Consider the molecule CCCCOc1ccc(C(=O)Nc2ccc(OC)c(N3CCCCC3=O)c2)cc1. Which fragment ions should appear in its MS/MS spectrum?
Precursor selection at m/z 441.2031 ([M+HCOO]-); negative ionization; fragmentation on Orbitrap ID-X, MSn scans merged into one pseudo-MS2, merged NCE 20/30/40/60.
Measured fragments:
strong (>30%): 395.1972 [C23H27N2O4-]
medium (5-30%): 44.9976 380.1733 [C22H24N2O4-] 231.0771 [C12H11N2O3-] 323.1033 [C18H15N2O4-] 225.0430 41.9984 [CNO-] 295.1086 [C17H15N2O3-] 175.0512 [C9H7N2O2-] 324.1111 [C18H16N2O4-] 118.0298 [C7H4NO-] 175.0148 297.1241 [C17H17N2O3-]
weak (<5%): 149.0356 251.0459 224.0349 239.0462 212.0589 [C12H8N2O2-] 196.0403 [C12H6NO2-]
